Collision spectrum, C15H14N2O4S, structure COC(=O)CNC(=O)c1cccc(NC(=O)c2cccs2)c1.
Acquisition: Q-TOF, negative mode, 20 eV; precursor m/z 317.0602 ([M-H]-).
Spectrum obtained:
82.9967 7
157.0407 4
201.0307 77
233.0571 100
285.0354 13
317.0608 59
CCS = 177.2
